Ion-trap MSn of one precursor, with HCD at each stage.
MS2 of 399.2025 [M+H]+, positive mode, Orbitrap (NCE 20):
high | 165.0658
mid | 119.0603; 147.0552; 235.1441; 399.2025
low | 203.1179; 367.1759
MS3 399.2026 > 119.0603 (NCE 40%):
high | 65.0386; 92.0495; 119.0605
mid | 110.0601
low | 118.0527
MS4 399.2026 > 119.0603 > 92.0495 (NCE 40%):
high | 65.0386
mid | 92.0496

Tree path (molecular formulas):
C21H27N4O4+ -(C14H20N2O4)-> C7H7N2+ -(CHN)-> C6H6N+
Q: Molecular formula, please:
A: C21H26N4O4
Q: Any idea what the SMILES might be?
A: COC(=O)c1ccc(N2CCN(C(=O)c3cn[nH]c3C3CCCO3)C(C)C2)cc1
